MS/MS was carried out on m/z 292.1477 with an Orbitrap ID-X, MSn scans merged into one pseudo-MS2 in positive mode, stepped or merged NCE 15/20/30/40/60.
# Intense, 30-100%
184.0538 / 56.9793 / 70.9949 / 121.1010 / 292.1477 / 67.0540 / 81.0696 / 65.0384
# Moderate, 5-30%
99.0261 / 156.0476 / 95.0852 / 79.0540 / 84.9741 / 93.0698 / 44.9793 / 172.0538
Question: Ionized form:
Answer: [M+H]+
Question: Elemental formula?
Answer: C15H21N3OS
Question: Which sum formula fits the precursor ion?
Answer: C15H22N3OS+
Question: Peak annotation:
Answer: 184.0538 C7H10N3OS+, 121.1010 C9H13+, 95.0852 C7H11+, 93.0698 C7H9+, 81.0696 C6H9+, 79.0540 C6H7+, 67.0540 C5H7+, 65.0384 C5H5+
Question: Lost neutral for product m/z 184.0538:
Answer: C8H12
Question: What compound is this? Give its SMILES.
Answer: C1(N(CCC2CC3CCC2C3)C(=O)c2csnn2)CC1
